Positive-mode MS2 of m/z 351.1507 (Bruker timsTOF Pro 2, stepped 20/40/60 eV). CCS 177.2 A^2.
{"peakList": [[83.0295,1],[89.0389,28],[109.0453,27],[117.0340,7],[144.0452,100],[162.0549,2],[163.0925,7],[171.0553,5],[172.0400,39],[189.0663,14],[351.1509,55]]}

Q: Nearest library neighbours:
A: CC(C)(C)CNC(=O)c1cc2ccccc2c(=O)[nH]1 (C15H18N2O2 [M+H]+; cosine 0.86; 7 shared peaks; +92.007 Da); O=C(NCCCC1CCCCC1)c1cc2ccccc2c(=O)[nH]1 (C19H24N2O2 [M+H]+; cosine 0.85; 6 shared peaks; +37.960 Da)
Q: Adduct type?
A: [M+H]+
Q: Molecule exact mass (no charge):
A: 350.1431
Q: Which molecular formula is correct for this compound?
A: C21H19FN2O2
Q: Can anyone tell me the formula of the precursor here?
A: C21H20FN2O2+
Q: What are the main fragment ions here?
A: 189.0663 C10H9N2O2+; 172.0400 C10H6NO2+; 171.0553 C10H7N2O+; 163.0925 C11H12F+; 109.0453 C7H6F+; 89.0389 C7H5+
Q: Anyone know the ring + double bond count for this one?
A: 13
Q: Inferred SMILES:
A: O=C(NC1CCC(c2ccc(F)cc2)C1)c1cc2ccccc2c(=O)[nH]1
